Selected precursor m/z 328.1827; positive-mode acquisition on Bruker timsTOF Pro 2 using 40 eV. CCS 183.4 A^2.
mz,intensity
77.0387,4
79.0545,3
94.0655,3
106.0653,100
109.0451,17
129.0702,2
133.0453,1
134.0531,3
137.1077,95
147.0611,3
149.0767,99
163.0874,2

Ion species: [M+H]+
What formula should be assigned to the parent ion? C19H23FN3O+
Mass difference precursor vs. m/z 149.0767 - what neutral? C9H13N3O
Characteristic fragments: 109.0451 = fluorobenzyl; 77.0387 = phenyl
So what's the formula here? C19H22FN3O
What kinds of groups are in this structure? urea; benzene ring; pyridine; aryl fluoride
Annotated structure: Cc1ccc(CN(C)C(=O)NC2CCCc3cc(F)ccc32)nc1
